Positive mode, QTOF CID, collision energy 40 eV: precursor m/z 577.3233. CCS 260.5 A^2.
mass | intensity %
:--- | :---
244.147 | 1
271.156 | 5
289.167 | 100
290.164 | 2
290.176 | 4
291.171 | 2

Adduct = [2M+H]+
Formula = C15H20N4O2
Precursor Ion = C30H41N8O4+
Fragments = 289.167 C15H21N4O2+, 271.156 C15H19N4O+
Smiles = CCc1n[nH]c(NC(=O)c2cc(O)nc(C(C)C)c2)c1C
